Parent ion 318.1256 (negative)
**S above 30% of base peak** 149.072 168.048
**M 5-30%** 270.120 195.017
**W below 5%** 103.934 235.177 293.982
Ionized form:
[M-H]-
Suggest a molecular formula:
C16H18FN3O3
Which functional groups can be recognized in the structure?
amide; methoxy; benzene ring; imidazole; aryl fluoride
Suggested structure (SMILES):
COc1cccc(C(=O)NC2(c3nc(C)c[nH]3)CCOC2)c1F
MS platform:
Bruker timsTOF Pro 2
Collision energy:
20 eV
Collision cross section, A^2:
193.3
